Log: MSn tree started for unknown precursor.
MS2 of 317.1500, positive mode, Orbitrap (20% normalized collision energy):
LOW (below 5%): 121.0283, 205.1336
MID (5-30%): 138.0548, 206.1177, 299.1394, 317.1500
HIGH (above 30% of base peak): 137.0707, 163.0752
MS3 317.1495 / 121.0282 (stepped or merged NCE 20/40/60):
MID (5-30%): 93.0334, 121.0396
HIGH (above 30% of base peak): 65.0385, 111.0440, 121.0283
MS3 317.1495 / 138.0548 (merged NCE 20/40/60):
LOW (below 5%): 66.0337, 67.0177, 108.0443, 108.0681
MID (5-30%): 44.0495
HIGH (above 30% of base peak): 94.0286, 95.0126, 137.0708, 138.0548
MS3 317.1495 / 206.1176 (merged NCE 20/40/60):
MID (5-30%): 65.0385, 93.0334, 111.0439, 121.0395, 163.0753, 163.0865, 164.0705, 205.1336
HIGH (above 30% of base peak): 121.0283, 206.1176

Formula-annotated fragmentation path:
C17H21N2O4+, minus C10H16N2O2 gives C7H5O2+
C17H21N2O4+, minus C10H13NO2 gives C7H8NO2+
C17H21N2O4+, minus C5H5NO2 gives C12H16NO2+
How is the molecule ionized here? [M+H]+
Which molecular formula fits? C17H20N2O4
What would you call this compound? N-{2-[(3-propoxybenzoyl)amino]ethyl}-2-furamide
Compound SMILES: c1ccc(OCCC)cc1C(=O)NCCNC(=O)c1ccco1
